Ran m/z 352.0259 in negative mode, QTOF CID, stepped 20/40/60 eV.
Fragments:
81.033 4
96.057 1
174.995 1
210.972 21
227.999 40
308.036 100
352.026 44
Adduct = [M-H]-
Precursor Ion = C15H12Cl2N3O3-
Neutral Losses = CO2 (carbon dioxide) to 308.036
Formula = C15H13Cl2N3O3
Rdbe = 10
Groups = carboxylic acid, amide, benzene ring, pyrazole, aryl chloride
Smiles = Clc1cc(Cl)ccc1C1CC1C(=O)Nc1ccn(CC(=O)O)n1
